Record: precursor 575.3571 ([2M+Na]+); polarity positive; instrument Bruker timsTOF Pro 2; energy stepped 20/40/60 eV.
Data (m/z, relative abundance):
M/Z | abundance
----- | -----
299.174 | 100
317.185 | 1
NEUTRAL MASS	276.1838
FORMULA	C16H24N2O2
